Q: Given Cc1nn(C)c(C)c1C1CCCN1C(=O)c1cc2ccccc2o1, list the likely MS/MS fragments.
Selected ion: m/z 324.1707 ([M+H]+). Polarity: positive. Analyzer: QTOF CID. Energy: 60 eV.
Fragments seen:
145.0288 100
89.0387 52
147.0921 7
123.0927 4
135.0922 3
133.0767 2
94.0653 2
Ion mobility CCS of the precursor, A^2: 182.7
